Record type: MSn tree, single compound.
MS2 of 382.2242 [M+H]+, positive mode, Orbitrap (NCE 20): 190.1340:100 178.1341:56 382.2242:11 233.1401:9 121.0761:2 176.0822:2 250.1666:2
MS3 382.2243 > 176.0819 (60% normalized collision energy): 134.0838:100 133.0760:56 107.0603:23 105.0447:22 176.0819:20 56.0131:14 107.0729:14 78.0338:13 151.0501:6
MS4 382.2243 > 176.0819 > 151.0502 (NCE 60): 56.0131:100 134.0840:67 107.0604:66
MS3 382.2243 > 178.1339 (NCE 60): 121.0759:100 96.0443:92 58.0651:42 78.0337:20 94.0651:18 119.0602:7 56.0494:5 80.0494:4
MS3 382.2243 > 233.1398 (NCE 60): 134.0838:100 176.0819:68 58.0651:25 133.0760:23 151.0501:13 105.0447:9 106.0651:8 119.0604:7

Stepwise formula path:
C21H28N5O2+ -(C12H18N2O)-> C9H10N3O+
C21H28N5O2+ -(C11H12N2O2)-> C10H16N3+
C21H28N5O2+ -(C9H11NO)-> C12H17N4O+
Top-ranked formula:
C21H27N5O2
Canonical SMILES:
CN1CCN(c2ccc(CNC(=O)NC3c4ccccc4CC3O)cn2)CC1
